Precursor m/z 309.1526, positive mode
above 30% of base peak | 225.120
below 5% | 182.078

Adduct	[M+H]+
Formula	C15H18F2N4O
Fragments	225.120 C12H15F2N2+, 182.078 C10H10F2N+
Rdbe	8
Smiles	Cc1noc(C2CN(Cc3cccc(F)c3F)CCN2C)n1
Instrument	Bruker timsTOF Pro 2
Collision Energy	20 eV
Ccs	170.9
